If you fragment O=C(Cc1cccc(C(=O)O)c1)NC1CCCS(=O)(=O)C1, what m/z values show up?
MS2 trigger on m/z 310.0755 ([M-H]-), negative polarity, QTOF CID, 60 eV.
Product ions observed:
> (63.962, 999)
> (77.978, 332)
> (78.986, 739)
> (91.056, 739)
> (93.001, 584)
> (94.030, 85)
> (110.061, 78)
> (115.043, 47)
> (117.034, 420)
> (134.062, 206)
> (135.045, 303)
CCS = 174.7
